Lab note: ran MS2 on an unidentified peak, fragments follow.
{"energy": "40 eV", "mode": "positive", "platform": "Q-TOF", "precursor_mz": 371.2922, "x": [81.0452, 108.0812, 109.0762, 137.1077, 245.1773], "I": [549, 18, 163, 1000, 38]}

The [M+H]+ assignment implies a neutral mass of 371.2922 - 1.0073 = 370.2849 Da.
Exam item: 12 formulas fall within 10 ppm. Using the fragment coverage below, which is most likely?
C21H34N6 +1.2 ppm, 100%
C18H35FN6O -1.9 ppm, 98%
C20H39ClN4 -3.8 ppm, 98%
C20H38N2O4 +4.8 ppm, 100%
C18H38N6S -7.9 ppm, 98%
Equal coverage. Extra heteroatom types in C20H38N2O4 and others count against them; C21H34N6 stands (+1.2 ppm, RDBE 8).
Diagnostic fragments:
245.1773 C14H21N4+, loss of C7H14N2
137.1077 C8H13N2+, loss of C13H22N4
109.0762 C6H9N2+, loss of C15H26N4
81.0452 C4H5N2+, loss of C17H30N4
Possible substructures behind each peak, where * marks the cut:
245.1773 *CN(Cc1nccn1CC)C1CC12CCNCC2
137.1077 *Cc1cnn(CC(C)C)c1
109.0762 *Cc1nccn1CC
Formula C21H34N6 - structure CCn1ccnc1CN(Cc1cnn(CC(C)C)c1)C1CC12CCNCC2.
